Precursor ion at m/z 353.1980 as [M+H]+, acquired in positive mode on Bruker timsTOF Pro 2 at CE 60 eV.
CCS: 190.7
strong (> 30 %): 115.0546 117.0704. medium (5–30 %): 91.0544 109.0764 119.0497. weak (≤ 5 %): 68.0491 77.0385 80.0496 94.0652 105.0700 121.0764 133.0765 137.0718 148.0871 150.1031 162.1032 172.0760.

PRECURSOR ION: C20H25N4O2+
FRAGMENTS: 121.0764 C7H9N2+; 109.0764 C6H9N2+; 91.0544 C7H7+
FORMULA: C20H24N4O2
RDBE: 11
SMILES: n1(C)cc(C2OCCC2NCc2ncc(-c3ccc(C)cc3)o2)c(C)n1
NAME: (2R,3S)-2-(1,3-dimethyl-1H-pyrazol-4-yl)-N-{[5-(4-methylphenyl)-1,3-oxazol-2-yl]methyl}oxolan-3-amine
